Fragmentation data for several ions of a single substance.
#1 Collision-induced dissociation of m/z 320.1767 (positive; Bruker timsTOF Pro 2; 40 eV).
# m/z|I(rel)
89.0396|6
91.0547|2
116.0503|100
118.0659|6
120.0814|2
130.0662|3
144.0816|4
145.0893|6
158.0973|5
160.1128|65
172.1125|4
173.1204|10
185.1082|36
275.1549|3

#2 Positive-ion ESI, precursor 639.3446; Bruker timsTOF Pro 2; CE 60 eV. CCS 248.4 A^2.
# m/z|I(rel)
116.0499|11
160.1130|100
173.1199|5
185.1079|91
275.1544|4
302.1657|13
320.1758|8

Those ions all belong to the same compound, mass 319.1694 from 320.1767 as [M+H]+, 319.1687 from 639.3446 as [2M+H]+.
FORMULA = C20H21N3O
FRAGMENTS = from the [M+H]+ precursor, 185.1082 C12H13N2+, 173.1204 C12H15N+, 160.1128 C11H14N+, 145.0893 C10H11N+, 116.0503 C8H6N+
SMILES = Cc1ccc(N2CCCC(NCc3cccc(C#N)c3)C2=O)cc1
